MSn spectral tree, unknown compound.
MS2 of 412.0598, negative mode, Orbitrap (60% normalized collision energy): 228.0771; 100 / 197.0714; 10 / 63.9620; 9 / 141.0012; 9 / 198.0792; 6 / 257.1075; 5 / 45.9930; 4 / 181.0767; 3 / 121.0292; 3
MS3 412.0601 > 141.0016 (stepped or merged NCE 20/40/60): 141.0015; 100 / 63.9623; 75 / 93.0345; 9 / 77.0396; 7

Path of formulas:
C19H14N3O6S- -(C13H9N3O4)-> C6H5O2S-
{"adduct": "[M-H]-", "formula": "C19H15N3O6S", "smiles": "Cc1cc([N+](=O)[O-])c(NS(=O)(=O)c2cccc(C(=O)O)c2)cc1-c1cccnc1", "name": "Alofanib"}
